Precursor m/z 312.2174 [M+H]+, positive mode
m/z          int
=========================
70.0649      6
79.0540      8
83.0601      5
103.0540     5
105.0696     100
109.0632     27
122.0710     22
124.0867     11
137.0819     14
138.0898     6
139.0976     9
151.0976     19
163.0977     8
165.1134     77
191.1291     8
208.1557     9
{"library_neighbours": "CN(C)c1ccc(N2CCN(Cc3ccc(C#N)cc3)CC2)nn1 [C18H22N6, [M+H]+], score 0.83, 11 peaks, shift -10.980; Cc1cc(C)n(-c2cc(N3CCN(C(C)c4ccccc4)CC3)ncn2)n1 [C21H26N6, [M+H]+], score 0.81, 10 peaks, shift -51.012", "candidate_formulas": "C17H29NO4 (+1.5 ppm), C15H31F2NOS (+2.2 ppm), C18H25N5 (-2.8 ppm); 7 CHNOPSFCl formulas within 5 ppm", "formula": "C18H25N5", "precursor_ion": "C18H26N5+", "fragments": "165.1134 C8H13N4+, 109.0632 C5H7N3+, 105.0696 C8H9+", "rdbe": "9", "name": "N,N-dimethyl-6-[4-(1-phenylethyl)piperazin-1-yl]pyridazin-3-amine", "smiles": "CC(c1ccccc1)N1CCN(c2ccc(N(C)C)nn2)CC1", "instrument": "Orbitrap ID-X", "collision_energy": "NCE 60%"}
